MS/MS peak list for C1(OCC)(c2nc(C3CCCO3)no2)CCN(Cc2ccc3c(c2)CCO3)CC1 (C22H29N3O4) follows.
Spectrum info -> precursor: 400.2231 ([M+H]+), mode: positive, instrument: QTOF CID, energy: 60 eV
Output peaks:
<peaks>
77.039 / 5 = C6H5+
79.054 / 7 = C6H7+
103.054 / 5 = C8H7+
105.070 / 15 = C8H9+
133.065 / 100 = C9H9O+
</peaks>
